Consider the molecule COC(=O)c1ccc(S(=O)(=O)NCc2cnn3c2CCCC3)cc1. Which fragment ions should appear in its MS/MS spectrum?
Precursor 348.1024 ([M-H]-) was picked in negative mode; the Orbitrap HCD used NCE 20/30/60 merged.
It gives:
# below 5%
284.140
# 5-30%
91.043
# above 30% of base peak
135.033, 150.056, 214.018, 348.102
